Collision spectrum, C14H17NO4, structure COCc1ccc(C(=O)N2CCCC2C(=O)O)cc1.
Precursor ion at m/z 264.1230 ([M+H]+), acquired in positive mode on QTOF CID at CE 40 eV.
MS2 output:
149.060 76 C9H9O2+
121.065 8 C8H9O+
118.042 4 C8H6O+
91.054 3 C7H7+
89.039 100 C7H5+
Ion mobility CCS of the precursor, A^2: 161.2
